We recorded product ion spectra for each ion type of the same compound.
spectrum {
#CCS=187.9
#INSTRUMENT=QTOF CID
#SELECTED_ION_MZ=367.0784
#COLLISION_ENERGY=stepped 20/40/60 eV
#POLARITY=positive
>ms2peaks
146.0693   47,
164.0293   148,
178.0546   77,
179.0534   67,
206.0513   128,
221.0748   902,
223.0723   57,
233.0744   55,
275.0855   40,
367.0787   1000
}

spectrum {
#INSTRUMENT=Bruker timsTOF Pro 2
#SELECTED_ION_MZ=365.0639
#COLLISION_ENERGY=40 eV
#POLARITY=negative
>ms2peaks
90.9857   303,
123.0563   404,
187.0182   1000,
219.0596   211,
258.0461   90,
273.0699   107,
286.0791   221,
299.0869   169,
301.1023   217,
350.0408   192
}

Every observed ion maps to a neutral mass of 366.0711 from 367.0784 as [M+H]+; 366.0712 from 365.0639 as [M-H]-.
FORMULA: C16H18N2O4S2
FRAGMENTS: from the [M-H]- precursor, 350.0408 C15H14N2O4S2-, 301.1023 C16H17N2O2S-, 286.0791 C15H14N2O2S-, 219.0596 C11H11N2OS-, 90.9857 C2H3O2S-
SMILES: COc1ccc(-c2nc(NC(=O)C3CCS(=O)(=O)C3)sc2C)cc1
